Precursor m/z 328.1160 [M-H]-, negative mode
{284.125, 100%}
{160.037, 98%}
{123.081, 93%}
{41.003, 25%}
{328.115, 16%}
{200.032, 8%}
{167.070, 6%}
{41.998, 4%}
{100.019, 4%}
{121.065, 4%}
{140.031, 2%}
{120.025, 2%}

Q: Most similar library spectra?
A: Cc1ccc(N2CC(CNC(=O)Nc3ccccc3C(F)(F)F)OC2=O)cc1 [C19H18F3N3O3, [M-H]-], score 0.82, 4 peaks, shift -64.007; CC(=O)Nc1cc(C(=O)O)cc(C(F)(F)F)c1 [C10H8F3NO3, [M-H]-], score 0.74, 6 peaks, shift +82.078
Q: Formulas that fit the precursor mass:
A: C14H20F5NS (-1.2 ppm), C16H18F3NO3 (-1.8 ppm), C11H24NO8P (-2.1 ppm), C14H18ClF2N5 (+4.2 ppm); 25 CHNOPSFCl formulas within 5 ppm
Q: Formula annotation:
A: C16H18F3NO3
Q: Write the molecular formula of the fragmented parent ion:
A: C16H17F3NO3-
Q: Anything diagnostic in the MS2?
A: 41.998 = cyanate
Q: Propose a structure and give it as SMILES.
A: c1cc(NC(=O)CC2(CC(=O)O)CCCC2)ccc1C(F)(F)F
Q: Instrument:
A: Orbitrap ID-X, MSn scans merged into one pseudo-MS2
Q: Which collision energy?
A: NCE 20/30/40/60 merged
